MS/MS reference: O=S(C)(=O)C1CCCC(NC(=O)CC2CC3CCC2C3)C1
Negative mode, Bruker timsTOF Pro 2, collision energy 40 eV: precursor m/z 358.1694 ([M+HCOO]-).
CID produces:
63.962 22
78.986 100
312.166 42
Ion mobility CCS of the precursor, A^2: 185.8
